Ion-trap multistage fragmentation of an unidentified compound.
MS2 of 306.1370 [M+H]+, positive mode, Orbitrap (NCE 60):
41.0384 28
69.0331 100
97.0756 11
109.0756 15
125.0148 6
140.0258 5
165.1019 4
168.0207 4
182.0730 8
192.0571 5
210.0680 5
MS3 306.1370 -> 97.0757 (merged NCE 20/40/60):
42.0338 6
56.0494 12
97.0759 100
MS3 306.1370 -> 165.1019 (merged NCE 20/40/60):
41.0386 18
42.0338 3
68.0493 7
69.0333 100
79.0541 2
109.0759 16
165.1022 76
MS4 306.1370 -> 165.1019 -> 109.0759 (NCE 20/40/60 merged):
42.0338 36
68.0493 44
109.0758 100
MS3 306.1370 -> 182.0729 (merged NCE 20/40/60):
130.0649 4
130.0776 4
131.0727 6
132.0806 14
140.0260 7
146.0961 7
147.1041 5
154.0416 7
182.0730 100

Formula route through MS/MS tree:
C16H21ClN3O+ -(C11H12ClNO)-> C5H9N2+
C16H21ClN3O+ -(C7H8ClN)-> C9H13N2O+ -(C3H4O)-> C6H9N2+
C16H21ClN3O+ -(C6H8N2O)-> C10H13ClN+
Formula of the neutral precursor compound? C16H20ClN3O
Output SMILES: Cc1cc(C)n(CC(C)C(=O)Nc2cc(Cl)ccc2C)n1
